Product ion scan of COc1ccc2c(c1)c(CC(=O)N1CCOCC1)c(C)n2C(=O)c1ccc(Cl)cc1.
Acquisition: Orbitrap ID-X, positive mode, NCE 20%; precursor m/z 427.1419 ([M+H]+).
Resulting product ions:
{138.9944, 1000},{88.0756, 232},{312.0788, 217},{427.1420, 130}
